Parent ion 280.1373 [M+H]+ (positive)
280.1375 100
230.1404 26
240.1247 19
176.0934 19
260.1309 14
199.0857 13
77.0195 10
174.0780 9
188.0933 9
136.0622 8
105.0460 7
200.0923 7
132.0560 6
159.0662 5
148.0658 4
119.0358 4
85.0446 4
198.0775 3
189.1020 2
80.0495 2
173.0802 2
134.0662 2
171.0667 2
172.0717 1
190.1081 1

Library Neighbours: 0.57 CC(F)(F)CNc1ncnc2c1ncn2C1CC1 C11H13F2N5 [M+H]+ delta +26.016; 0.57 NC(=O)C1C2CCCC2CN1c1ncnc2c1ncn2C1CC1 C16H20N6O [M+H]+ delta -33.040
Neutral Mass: 279.1296
Candidate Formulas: C12H22FNO3S (-1.5 ppm), C13H15F2N5 (+1.7 ppm), C10H16F3N5O (-2.4 ppm), C12H25NO2S2 (-9.5 ppm); 13 CHNOPSFCl formulas within 10 ppm
Formula: C13H15F2N5
Fragments: 240.1247 C13H14N5+, 230.1404 C12H16N5+, 176.0934 C8H10N5+
Smiles: CC1(CNc2ncnc3c2ncn3C2CC2)CC1(F)F
Instrument: Bruker timsTOF Pro 2
Collision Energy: stepped 20/40/60 eV
Ccs: 160.3
